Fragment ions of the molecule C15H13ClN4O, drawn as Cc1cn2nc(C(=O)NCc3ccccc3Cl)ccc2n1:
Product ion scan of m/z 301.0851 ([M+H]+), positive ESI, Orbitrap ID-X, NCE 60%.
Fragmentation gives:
(56.0493 0.057)|(89.0383 0.024) "C7H5+"|(125.0149 1.000) "C7H6Cl+"|(134.0710 0.256) "C7H8N3+"
